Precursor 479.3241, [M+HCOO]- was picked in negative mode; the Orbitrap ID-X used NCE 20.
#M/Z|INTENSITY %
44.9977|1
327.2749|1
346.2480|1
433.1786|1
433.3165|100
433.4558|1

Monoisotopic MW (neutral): 434.3257. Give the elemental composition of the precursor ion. C25H43N4O5-. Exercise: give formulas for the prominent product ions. 433.3165 C24H41N4O3-. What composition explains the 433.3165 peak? C24H41N4O3-. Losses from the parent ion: CH2O2 (formic acid from the adduct) to 433.3165. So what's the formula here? C24H42N4O3. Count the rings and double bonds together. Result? 6. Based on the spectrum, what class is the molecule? Amino acids, peptides, and analogues. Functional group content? amide; phenol; primary amine; secondary amine; benzene ring; long alkyl chain. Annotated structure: CCCC(=O)NC(Cc1ccc(O)cc1)C(=O)NCCCCCCCNCCCCN. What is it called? Philanthotoxin-74.
